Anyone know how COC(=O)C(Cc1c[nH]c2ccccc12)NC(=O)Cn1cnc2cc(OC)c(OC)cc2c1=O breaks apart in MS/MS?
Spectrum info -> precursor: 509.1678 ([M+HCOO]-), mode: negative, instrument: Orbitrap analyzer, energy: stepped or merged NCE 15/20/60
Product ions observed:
ABUNDANT (>30%): m/z 334.1024 190.0370 205.0604 463.1602
LESS ABUNDANT (5-30%): m/z 204.0525 189.0292 302.0763 175.0136 98.9953
LOW ABUNDANCE (<5%): m/z 96.0082 44.9977 219.0759 286.0452 287.0530 148.0394
